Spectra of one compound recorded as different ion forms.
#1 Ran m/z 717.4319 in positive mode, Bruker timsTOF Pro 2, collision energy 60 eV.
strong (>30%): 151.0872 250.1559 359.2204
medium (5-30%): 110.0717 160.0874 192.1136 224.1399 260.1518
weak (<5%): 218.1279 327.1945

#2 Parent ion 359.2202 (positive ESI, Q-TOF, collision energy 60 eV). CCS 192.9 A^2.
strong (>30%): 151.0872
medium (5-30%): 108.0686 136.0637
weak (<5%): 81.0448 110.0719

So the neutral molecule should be 358.2123 from 717.4319 as [2M+H]+; 358.2129 from 359.2202 as [M+H]+.
Question: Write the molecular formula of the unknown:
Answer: C18H26N6O2
Question: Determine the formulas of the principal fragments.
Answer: from the [M+H]+ precursor, 151.0872 C8H11N2O+, 108.0686 C6H8N2+
Question: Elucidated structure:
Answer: COC1CC(c2nnc3n2CCC3)N(C(=O)c2cc(C(C)C)n(C)n2)C1
